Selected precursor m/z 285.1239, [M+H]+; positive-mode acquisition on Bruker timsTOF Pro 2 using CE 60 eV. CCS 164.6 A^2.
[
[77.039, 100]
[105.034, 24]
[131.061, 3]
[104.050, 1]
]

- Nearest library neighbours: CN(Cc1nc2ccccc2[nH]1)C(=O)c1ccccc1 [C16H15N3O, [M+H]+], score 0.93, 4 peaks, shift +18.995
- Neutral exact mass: 284.1161
- Possible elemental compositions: C16H16N2O3 (+1.9 ppm), C15H21ClO3 (-4.6 ppm), C12H20F3O2P (+4.7 ppm); 32 CHNOPSFCl formulas within 10 ppm
- what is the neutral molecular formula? C16H16N2O3
- Major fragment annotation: 105.034 C7H5O+; 77.039 C6H5+
- Interpret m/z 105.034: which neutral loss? C9H12N2O2
- Fingerprint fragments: 105.034 = benzoyl; 77.039 = phenyl
- Translate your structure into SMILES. COCC(=O)Nc1ccccc1NC(=O)c1ccccc1
- Title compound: N-[2-(2-methoxyacetamido)phenyl]benzamide
